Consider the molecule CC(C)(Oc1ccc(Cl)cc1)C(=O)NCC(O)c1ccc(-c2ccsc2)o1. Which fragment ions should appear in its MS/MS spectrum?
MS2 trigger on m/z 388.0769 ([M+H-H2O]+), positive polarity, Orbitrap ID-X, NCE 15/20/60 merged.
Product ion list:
388.0767 4
261.0818 7
260.0741 69
232.0792 21
217.0683 100
202.0446 4
192.0476 3
189.0732 20
184.0339 4
174.0497 8
169.0415 6
163.0209 29
162.0368 3
156.0930 8
147.0260 5
141.0098 4
129.0098 3
110.9896 31
105.0695 8
97.0103 12
